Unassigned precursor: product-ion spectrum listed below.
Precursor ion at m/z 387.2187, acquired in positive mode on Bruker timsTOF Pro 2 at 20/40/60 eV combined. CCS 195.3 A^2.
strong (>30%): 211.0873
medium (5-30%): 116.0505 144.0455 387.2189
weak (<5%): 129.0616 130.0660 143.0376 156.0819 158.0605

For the [M+H]+ case the neutral comes to 387.2187 - 1.0073 = 386.2114 Da.
64 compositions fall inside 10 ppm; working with C24H26N4O (+2.0 ppm; RDBE 14).
Peak-by-peak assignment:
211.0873 C13H11N2O+, loss of C11H16N2
144.0455 C9H6NO+, loss of C15H21N3
116.0505 C8H6N+, loss of C16H21N3O
Identified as N#CCCCn1cc(C(=O)N2CCN(Cc3ccccc3)CC2)c2ccccc21 (molecular formula C24H26N4O).
